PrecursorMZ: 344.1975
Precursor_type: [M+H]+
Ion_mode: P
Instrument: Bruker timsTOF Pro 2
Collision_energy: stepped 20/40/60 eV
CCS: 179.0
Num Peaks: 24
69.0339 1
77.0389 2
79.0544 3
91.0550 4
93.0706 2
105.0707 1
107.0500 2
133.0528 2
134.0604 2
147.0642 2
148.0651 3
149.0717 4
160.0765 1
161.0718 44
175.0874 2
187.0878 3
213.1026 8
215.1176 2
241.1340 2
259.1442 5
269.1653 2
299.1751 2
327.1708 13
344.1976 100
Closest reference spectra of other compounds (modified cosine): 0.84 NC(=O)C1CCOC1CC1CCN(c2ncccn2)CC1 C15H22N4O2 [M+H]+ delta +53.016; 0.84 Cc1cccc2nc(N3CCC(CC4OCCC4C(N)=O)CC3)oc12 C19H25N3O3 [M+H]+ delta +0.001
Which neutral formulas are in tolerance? C16H26FN3O4 (-1.5 ppm), C19H25N3O3 (+1.8 ppm), C12H22FN9O2 (+6.3 ppm), C13H30ClN3O5 (+8.2 ppm); 40 CHNOPSFCl formulas within 10 ppm
Elemental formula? C19H25N3O3
Assigned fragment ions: 327.1708 C19H23N2O3+; 213.1026 C13H13N2O+; 161.0718 C9H9N2O+
What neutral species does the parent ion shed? H3N (ammonia) to 327.1708
Fingerprint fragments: 77.0389 = phenyl
What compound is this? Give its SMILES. Cc1ccc2oc(N3CCC(CC4OCCC4C(N)=O)CC3)nc2c1
Which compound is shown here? (2R,3R)-2-{[1-(5-methyl-1,3-benzoxazol-2-yl)piperidin-4-yl]methyl}oxolane-3-carboxamide
